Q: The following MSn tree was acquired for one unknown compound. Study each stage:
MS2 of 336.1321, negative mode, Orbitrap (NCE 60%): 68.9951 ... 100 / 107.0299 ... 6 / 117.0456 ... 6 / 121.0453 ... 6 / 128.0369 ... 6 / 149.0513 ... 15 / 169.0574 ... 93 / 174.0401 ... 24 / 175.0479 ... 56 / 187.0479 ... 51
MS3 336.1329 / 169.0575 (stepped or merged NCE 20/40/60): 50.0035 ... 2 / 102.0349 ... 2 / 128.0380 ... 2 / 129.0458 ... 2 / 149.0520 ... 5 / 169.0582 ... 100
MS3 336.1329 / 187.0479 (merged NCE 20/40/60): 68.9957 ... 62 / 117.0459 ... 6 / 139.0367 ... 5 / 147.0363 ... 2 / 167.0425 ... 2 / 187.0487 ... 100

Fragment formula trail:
C17H17F3N3O-, minus C9H10FNO gives C8H7F2N2-
C17H17F3N3O-, minus C9H11NO gives C8H6F3N2-
The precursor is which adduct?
[M-H]-
Write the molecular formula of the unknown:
C17H18F3N3O
What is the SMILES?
CC(NC(=O)Cn1nc(C(F)(F)F)cc1C1CC1)c1ccccc1
Annotated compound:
2-[5-cyclopropyl-3-(trifluoromethyl)-1H-pyrazol-1-yl]-N-(1-phenylethyl)acetamide
